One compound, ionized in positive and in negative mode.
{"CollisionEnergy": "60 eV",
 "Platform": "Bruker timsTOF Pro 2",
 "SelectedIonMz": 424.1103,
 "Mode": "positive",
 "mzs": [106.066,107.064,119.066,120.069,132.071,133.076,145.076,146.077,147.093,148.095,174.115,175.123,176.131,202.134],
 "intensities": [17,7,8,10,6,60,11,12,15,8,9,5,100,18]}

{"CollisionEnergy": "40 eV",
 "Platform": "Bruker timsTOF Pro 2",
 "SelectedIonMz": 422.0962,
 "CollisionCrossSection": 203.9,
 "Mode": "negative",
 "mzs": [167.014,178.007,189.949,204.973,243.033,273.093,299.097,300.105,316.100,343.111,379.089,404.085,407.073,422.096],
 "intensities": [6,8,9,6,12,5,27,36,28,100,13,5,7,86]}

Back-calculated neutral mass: 423.1030 from 424.1103 as [M+H]+, 423.1035 from 422.0962 as [M-H]-.
formula	C19H22ClN3O4S
fragments	from the [M-H]- precursor, 407.073 C18H18ClN3O4S-, 404.085 C19H19ClN3O3S-, 379.089 C18H20ClN2O3S-, 343.111 C18H19N2O3S-, 204.973 C7H6ClO3S-
smiles	COc1ccc(S(=O)(=O)Nc2ccc(N3CCCCC3)cc2C(N)=O)cc1Cl
